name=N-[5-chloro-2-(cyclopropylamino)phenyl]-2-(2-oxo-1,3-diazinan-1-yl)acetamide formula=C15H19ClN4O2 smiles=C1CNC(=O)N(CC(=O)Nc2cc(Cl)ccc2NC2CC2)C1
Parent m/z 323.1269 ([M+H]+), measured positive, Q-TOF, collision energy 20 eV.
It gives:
113.071 | 47
141.067 | 100
205.054 | 6
305.117 | 35
